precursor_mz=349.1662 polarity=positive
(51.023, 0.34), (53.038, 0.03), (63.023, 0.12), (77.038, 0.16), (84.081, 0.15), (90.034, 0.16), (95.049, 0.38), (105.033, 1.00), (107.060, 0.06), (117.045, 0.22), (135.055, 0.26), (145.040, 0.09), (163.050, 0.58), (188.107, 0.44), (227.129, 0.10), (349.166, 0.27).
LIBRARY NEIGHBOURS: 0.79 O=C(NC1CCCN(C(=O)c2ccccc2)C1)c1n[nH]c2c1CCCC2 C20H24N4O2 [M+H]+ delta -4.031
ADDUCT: [M+H]+
CANDIDATE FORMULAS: C20H20N4O2 (+0.9 ppm), C12H24N6O4S (+2.7 ppm), C9H23ClF2N8O2 (-3.3 ppm); 32 CHNOPSFCl formulas within 5 ppm
FORMULA: C20H20N4O2
FRAGMENTS: 188.107 C12H14NO+; 105.033 C7H5O+; 95.049 C6H7O+
INSTRUMENT: Orbitrap ID-X, MSn scans merged into one pseudo-MS2
COLLISION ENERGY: NCE 20/30/40/60 merged
